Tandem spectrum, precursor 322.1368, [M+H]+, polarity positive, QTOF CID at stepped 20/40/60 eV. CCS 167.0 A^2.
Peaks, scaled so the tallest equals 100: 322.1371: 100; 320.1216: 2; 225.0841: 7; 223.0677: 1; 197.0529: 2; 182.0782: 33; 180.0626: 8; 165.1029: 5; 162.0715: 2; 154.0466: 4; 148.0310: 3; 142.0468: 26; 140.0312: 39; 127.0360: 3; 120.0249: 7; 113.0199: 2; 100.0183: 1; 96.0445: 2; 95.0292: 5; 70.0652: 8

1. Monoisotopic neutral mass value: 321.1289
2. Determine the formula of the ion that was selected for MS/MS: C16H18F2N3O2+
3. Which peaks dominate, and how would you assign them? 182.0782 C10H10F2N+; 142.0468 C7H6F2N+; 140.0312 C7H4F2N+
4. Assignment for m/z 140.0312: C7H4F2N+
5. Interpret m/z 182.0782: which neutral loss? C6H8N2O2
6. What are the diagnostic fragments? 70.0652 = pyrrolinium (proline/pyrrolidine immonium)
7. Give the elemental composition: C16H17F2N3O2
8. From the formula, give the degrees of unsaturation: 9
9. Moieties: imide; aniline nitrogen; urea; benzene ring; pyrrolidine; aryl fluoride
10. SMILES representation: O=C1C2CCCN2C(=O)N1C1CCN(c2c(F)cccc2F)C1
11. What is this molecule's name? (7aS)-2-[1-(2,6-difluorophenyl)pyrrolidin-3-yl]-hexahydro-1H-pyrrolo[1,2-c]imidazole-1,3-dione
